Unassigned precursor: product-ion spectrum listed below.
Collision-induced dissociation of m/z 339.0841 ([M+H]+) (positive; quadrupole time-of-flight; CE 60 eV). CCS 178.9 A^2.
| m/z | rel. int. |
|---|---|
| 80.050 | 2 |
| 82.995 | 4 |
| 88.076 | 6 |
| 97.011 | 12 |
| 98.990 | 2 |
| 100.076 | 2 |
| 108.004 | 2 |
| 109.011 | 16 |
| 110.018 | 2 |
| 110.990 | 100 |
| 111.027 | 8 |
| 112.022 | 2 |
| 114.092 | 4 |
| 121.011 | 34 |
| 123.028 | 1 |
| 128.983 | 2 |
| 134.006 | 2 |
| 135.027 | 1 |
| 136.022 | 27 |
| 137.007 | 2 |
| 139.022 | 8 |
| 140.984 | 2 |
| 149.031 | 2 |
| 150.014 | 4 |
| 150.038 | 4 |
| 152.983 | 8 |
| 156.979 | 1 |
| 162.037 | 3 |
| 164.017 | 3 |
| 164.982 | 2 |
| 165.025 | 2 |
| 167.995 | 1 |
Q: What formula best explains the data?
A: C15H18N2O3S2
Q: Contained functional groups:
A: amide; thioether; morpholine; thiophene
Q: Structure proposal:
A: CC(SCc1cc(-c2cccs2)on1)C(=O)N1CCOCC1
